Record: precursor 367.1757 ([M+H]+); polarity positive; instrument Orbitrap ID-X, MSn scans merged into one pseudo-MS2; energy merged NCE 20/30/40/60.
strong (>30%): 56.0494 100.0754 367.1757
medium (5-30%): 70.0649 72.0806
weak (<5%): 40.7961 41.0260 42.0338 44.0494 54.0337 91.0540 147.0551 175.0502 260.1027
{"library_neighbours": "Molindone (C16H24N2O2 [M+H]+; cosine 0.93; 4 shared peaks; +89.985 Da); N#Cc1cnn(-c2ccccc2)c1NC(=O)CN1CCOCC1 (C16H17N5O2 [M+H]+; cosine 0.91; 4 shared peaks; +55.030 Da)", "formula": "C20H22N4O3", "groups": "tertiary amine; urea; benzene ring; morpholine", "smiles": "O=C(NCc1ccccc1)Nc1ccc2onc(CN3CCOCC3)c2c1"}
